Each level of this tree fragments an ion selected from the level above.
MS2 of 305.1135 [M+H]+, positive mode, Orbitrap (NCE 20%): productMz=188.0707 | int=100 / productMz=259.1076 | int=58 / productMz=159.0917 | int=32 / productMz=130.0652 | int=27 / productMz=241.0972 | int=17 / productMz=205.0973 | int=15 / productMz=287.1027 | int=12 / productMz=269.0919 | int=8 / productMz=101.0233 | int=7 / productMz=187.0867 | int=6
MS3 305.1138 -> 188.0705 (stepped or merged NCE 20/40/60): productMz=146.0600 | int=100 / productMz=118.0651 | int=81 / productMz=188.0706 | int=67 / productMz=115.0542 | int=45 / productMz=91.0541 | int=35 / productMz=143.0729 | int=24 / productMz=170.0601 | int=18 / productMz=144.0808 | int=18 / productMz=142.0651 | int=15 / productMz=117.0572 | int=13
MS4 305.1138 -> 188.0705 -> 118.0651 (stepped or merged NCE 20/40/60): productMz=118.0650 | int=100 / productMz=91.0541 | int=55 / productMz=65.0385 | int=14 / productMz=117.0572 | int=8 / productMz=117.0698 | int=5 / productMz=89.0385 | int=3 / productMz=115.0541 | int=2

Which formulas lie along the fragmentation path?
C15H17N2O5+ -(C4H7NO3)-> C11H10NO2+ -(C3H2O2)-> C8H8N+
Formula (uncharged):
C15H16N2O5
SMILES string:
O=C(O)CCC(=O)NC(Cc1c[nH]c2ccccc12)C(=O)O
So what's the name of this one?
N-(3-carboxypropanoyl)tryptophan
Known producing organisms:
Glycine max
